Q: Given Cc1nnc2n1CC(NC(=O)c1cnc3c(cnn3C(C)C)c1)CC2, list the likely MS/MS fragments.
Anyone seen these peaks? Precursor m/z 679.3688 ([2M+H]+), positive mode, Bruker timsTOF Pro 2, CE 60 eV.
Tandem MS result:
**dominant [>30%]** 340.189 [C17H22N7O+]
**intermediate [5-30%]** 188.083 [C10H10N3O+] 154.098 136.087 [C7H10N3+]
CCS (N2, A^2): 244.4
